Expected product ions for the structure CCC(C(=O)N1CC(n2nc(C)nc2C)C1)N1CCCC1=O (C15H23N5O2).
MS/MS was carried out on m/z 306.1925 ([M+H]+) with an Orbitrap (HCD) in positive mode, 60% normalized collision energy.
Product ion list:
55.0540 2 C4H7+
58.0649 6 C3H8N+
69.0332 26 C4H5O+
98.0597 2 C5H8NO+
98.0961 8 C6H12N+
126.0910 100 C7H12NO+
